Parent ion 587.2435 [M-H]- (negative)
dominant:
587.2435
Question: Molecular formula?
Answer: C28H37FN6O5S
Question: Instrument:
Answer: Orbitrap ID-X
Question: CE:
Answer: NCE 20%
